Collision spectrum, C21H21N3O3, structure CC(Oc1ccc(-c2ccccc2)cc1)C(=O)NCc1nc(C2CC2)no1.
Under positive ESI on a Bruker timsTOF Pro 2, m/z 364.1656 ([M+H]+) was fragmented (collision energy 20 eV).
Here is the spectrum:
197.0969:100[C14H13O+] 166.0982:31[C8H12N3O+] 364.1660:17[C21H22N3O3+] 140.0825:11[C6H10N3O+] 170.0736:3 169.1019:3[C13H13+] 226.1233:2[C15H16NO+]
Ion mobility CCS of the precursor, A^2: 186.5
